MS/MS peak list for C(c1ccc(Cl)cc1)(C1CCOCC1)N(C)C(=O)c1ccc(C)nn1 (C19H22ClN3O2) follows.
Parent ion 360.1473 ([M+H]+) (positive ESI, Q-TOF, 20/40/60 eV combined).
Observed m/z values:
strong (>30%): 128.0615 163.0333 [C10H8Cl+] 191.0605 360.1527 [C19H23ClN3O2+]
medium (5-30%): 152.0828 320.1347
CCS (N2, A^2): 255.3
